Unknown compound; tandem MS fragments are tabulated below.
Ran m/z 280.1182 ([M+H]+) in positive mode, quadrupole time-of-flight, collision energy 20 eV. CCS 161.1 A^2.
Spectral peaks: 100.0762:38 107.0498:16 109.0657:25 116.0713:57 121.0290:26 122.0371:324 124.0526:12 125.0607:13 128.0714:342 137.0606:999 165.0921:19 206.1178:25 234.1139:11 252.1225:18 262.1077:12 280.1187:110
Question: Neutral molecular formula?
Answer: C14H17NO5
Question: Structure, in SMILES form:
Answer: COc1ccccc1OCC(=O)N(CC(=O)O)C1CC1
